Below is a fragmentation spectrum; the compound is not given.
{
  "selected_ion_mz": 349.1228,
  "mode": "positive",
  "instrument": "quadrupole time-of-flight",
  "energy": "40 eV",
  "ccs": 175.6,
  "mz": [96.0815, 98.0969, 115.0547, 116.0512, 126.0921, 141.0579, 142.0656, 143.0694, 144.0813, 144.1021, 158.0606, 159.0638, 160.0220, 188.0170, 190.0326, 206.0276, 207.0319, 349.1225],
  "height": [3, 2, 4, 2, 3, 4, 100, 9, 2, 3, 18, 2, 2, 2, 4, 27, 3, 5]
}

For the [M+H]+ case the neutral comes to 349.1228 - 1.0073 = 348.1155 Da.
Of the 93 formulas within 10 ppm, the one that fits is C17H20N2O4S (+3.3 ppm, RDBE 9).
Breaking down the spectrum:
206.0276 C10H8NO2S+, loss of C7H13NO2
190.0326 C10H8NOS+, loss of C7H13NO3
142.0656 C10H8N+, loss of C7H13NO4S
Which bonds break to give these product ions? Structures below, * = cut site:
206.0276 *S(=O)(=O)c1c(C)ccc2cccnc12
142.0656 *c1c(C)ccc2cccnc12
It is 3-methyl-1-[(7-methylquinolin-8-yl)sulfonyl]piperidine-4-carboxylic acid, C17H20N2O4S; SMILES string Cc1ccc2cccnc2c1S(=O)(=O)N1CCC(C(=O)O)C(C)C1.
